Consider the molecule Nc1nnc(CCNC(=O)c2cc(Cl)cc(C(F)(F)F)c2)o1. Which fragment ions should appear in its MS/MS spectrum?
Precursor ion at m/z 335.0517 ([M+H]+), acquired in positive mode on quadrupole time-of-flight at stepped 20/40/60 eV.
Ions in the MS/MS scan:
| m/z | rel. int. | ion |
|---|---|---|
| 84.0566 | 4 | C3H6N3+ |
| 95.0251 | 11 |  |
| 112.0515 | 100 |  |
| 178.9878 | 19 | C7H3ClF3+ |
| 206.9835 | 18 | C8H3ClF3O+ |
| 317.0414 | 5 | C12H9ClF3N4O+ |
| 335.0523 | 31 | C12H11ClF3N4O2+ |
Collision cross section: 176.4
